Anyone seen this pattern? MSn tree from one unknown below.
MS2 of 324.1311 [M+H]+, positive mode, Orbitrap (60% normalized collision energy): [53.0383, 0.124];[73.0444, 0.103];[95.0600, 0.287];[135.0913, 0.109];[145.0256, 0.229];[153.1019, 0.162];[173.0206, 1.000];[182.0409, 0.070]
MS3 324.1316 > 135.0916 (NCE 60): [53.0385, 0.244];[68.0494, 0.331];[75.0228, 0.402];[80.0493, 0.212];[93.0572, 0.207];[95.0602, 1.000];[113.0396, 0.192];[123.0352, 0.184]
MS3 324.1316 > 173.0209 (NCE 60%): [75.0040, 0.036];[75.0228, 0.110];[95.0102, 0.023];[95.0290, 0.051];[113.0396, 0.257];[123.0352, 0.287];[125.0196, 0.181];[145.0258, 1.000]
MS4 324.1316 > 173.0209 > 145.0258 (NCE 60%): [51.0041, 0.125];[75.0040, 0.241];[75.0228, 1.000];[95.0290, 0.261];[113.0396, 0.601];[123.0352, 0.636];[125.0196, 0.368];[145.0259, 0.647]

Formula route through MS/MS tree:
C16H17F3N3O+ -(C8H6F3NO)-> C8H11N2+
C16H17F3N3O+ -(C8H13N3)-> C8H4F3O+ -(CO)-> C7H4F3+
Question: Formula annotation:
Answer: C16H16F3N3O
Question: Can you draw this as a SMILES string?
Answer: Cc1cnn(CC2CN(C(=O)c3ccccc3C(F)(F)F)C2)c1
